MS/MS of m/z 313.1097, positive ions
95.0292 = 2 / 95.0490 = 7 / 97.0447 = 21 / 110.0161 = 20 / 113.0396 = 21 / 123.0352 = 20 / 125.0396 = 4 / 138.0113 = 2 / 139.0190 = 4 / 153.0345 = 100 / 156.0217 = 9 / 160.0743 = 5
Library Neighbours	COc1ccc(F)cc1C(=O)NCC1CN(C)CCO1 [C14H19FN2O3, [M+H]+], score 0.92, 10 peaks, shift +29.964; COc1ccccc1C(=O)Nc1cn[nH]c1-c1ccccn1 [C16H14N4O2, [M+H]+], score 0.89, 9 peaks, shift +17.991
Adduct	[M+H]+
Candidate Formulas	C16H13FN4O2 (+0.5 ppm), C9H21N4O4PS (+1.0 ppm), C15H17FO6 (+4.8 ppm); 24 CHNOPSFCl formulas within 5 ppm
Formula	C16H13FN4O2
Precursor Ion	C16H14FN4O2+
Fragments	160.0743 C8H8N4+; 153.0345 C8H6FO2+; 113.0396 C6H6FO+; 110.0161 C6H3FO+; 97.0447 C6H6F+
Smiles	COc1ccc(F)cc1C(=O)Nc1cccc(-c2ncn[nH]2)c1
Instrument	Orbitrap ID-X
Collision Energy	60% (normalized)
